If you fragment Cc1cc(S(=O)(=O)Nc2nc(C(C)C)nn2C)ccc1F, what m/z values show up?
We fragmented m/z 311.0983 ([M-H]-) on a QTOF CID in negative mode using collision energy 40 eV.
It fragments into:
high [above 30% of base peak] | 138.0916	139.0991	173.0079	213.0144	295.0676	311.0993
mid [5-30%] | 109.0461	124.0758	125.0413	149.0521	231.1047	232.1120
CCS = 171.7
